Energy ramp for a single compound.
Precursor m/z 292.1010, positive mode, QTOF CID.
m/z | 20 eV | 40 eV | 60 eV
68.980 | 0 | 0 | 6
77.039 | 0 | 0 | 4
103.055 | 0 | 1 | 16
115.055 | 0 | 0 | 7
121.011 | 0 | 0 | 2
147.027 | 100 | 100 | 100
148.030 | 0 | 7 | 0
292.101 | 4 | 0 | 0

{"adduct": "[M+H]+", "fragments": "147.027 C9H7S+", "formula": "C15H17NO3S", "smiles": "c1(CN2CCC(OC)(C(=O)O)C2)csc2ccccc12"}
